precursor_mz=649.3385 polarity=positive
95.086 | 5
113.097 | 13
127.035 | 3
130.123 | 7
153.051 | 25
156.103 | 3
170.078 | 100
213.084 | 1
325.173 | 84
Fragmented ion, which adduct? [2M+H]+. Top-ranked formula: C17H22F2N2O2. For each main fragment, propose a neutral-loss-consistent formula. 325.173 C17H23F2N2O2+, 170.078 C9H10F2N+, 153.051 C9H7F2+, 130.123 C7H16NO+, 113.097 C7H13O+. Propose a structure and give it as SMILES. c1(F)c(F)cccc1C1CC1NC(=O)NC(C)C1CCOCC1. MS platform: Bruker timsTOF Pro 2. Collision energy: stepped 20/40/60 eV. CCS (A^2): 259.0.
